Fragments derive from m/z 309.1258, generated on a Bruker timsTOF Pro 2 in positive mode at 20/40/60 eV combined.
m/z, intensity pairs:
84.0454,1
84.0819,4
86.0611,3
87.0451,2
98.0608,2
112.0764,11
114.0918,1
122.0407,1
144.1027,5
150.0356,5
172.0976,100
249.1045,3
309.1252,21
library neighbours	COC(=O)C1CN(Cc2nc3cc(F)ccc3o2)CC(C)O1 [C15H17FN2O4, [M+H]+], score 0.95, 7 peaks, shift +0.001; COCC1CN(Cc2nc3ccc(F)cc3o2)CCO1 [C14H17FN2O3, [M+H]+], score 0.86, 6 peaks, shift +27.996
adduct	[M+H]+
formula	C15H17FN2O4
precursor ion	C15H18FN2O4+
rdbe	8
smiles	COC(=O)C1CN(Cc2nc3ccc(F)cc3o2)CC(C)O1
